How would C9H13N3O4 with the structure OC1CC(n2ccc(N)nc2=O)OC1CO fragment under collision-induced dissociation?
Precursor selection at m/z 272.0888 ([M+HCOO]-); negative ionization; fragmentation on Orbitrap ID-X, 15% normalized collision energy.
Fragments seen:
mz[41.998]=63 [CNO-]
mz[44.998]=930
mz[93.045]=97 [C5H5N2-]
mz[226.083]=999 [C9H12N3O4-]
